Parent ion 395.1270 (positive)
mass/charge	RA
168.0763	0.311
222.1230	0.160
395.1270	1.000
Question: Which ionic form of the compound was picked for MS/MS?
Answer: [M+H]+
Question: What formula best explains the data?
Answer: C18H20ClFN4O3
Question: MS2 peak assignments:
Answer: 222.1230 C11H16N3O2+; 168.0763 C7H10N3O2+
Question: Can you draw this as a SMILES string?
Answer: Cn1cc(N2CCC(NC(=O)c3cc(F)cc(Cl)c3)CC2)c(=O)n(C)c1=O
Question: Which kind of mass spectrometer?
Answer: Orbitrap ID-X
Question: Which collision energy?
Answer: 20% (normalized)
